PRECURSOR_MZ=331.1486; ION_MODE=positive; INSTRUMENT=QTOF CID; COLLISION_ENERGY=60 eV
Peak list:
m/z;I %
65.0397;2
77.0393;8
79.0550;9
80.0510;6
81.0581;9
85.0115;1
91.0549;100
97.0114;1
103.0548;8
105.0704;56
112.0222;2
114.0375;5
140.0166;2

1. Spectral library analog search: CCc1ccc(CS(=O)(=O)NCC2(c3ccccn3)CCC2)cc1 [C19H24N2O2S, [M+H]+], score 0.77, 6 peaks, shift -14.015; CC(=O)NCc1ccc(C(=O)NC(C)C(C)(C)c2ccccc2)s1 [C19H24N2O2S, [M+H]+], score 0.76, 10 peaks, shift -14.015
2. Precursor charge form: [M+H]+
3. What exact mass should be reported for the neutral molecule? 330.1402
4. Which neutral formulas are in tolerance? C18H19F5 (+1.9 ppm), C18H22N2O2S (+3.4 ppm), C10H18N8O5 (+4.0 ppm), C15H26ClF3S (+5.3 ppm), C11H19FN8OS (+8.1 ppm); 57 CHNOPSFCl formulas within 10 ppm
5. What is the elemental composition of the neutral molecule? C18H22N2O2S
6. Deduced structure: CCC(C)C(C(=O)Nc1cc(C(N)=O)sc1C)c1ccccc1
